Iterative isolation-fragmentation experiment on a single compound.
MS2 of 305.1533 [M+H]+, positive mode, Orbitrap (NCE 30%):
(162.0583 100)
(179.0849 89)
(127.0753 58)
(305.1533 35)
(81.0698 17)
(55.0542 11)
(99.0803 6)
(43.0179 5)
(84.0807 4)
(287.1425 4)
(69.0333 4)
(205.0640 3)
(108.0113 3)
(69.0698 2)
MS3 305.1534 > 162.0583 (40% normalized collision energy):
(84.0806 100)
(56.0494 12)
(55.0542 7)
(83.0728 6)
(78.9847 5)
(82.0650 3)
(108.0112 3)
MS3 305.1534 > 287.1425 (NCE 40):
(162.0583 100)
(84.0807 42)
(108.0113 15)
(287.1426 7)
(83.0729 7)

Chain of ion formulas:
C13H25N2O4S+ -(C7H13NO2)-> C6H12NO2S+
C13H25N2O4S+ -(H2O)-> C13H23N2O3S+
FORMULA	C13H24N2O4S
SMILES	CC1CC(C(=O)NC2CCCN(S(C)(=O)=O)C2)CCO1
